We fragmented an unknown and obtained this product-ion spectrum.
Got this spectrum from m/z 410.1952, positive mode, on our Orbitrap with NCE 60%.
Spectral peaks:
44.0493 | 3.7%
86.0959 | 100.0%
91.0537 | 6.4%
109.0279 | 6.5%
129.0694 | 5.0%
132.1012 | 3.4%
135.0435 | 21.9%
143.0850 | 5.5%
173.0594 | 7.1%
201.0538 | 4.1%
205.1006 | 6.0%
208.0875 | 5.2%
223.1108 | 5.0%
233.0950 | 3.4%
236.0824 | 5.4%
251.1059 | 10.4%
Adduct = [M+H]+
Formula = C24H27NO5
Name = EiM07-17296
Smiles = Cc1c(Cc2ccccc2)c(=O)oc2c(CNC(CC(C)C)C(=O)O)c(O)ccc12
